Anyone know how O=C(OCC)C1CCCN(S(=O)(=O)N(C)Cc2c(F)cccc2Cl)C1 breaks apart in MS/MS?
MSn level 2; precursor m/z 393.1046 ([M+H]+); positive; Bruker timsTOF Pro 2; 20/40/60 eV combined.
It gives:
M/Z | int | ion
----- | ----- | -----
143.0063 | 100 | C7H5ClF+
164.0382 | 36 | C5H10NO3S+
220.0643 | 34 | C8H14NO4S+
393.1053 | 8 | C16H23ClFN2O4S+
192.0694 | 8 | C7H14NO3S+
192.0329 | 7 | C6H10NO4S+
84.0817 | 5 | C5H10N+
107.0298 | 4 | C7H4F+
249.0910 | 3 | C9H17N2O4S+
108.0372 | 2 | C7H5F+
